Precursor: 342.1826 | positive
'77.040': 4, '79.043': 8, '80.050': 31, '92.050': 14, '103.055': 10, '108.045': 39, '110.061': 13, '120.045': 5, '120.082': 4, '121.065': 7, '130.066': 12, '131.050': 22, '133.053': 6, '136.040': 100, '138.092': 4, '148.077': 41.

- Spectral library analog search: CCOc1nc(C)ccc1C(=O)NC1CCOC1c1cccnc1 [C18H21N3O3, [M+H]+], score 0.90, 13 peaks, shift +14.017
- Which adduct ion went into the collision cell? [M+H]+
- Neutral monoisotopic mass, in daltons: 341.1739
- Possible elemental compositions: C16H24FN3O4 (+0.7 ppm), C19H23N3O3 (+4.1 ppm), C9H27N9OS2 (-7.8 ppm), C14H23F4N3O2 (+7.9 ppm); 41 CHNOPSFCl formulas within 10 ppm
- Formula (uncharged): C19H23N3O3
- Which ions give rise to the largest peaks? 148.077 C9H10NO+, 136.040 C7H6NO2+, 131.050 C9H7O+, 130.066 C9H8N+, 110.061 C6H8NO+, 108.045 C6H6NO+, 92.050 C6H6N+, 80.050 C5H6N+
- Putative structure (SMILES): CCOc1nc(C)ccc1C(=O)N(C)C1CCOC1c1cccnc1
- Which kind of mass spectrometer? Bruker timsTOF Pro 2
- Collision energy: 60 eV
- CCS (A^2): 182.5
